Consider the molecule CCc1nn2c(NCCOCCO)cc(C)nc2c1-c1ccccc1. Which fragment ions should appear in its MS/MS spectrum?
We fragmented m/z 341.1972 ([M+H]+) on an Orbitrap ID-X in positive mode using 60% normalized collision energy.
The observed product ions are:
(45.0335, 999) = C2H5O+,(133.1010, 404),(134.0710, 542),(151.0977, 319),(224.1068, 488),(250.1221, 460),(253.1457, 363) = C15H17N4+,(279.1614, 421) = C17H19N4+.
